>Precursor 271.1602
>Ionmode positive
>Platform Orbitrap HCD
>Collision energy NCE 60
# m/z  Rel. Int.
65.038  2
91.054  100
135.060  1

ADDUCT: [M+H]+
FORMULA: C17H19FN2
PRECURSOR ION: C17H20FN2+
SMILES: NC1CN(Cc2ccccc2)CC1c1ccc(F)cc1
